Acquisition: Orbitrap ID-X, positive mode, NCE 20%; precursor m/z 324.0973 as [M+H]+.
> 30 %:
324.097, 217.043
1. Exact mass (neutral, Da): 323.0904
2. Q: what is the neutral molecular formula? C15H15F2N3OS
3. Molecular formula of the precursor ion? C15H16F2N3OS+
4. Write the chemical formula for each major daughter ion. 217.043 C11H9N2OS+
5. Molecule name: 3,3-difluoro-N-[4-(4-methyl-1,3-thiazol-2-yl)phenyl]pyrrolidine-1-carboxamide
6. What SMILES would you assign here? Cc1csc(-c2ccc(NC(=O)N3CCC(F)(F)C3)cc2)n1
